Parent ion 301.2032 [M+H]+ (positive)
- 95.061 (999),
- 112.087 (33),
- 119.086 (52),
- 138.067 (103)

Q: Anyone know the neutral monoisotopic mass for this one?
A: 300.1950
Q: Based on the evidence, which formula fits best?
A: C17H24N4O
Q: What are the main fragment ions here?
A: 138.067 C6H8N3O+, 119.086 C9H11+, 112.087 C5H10N3+, 95.061 C5H7N2+
Q: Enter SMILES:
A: Cc1cc(C)cc(CC(C)NC(=O)NCc2nccn2C)c1
Q: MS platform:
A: Bruker timsTOF Pro 2
Q: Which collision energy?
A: 40 eV
Q: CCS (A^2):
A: 168.8
